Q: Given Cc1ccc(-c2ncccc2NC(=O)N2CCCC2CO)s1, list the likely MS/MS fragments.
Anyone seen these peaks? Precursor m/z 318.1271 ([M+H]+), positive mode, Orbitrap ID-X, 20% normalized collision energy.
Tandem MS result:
#mz|I(rel)|Annotation
318.1276|14|C16H20N3O2S+
301.1014|2|C16H17N2O2S+
217.0431|100|C11H9N2OS+
183.0585|7|
140.0528|4|
109.0643|4|
102.0909|47|C5H12NO+
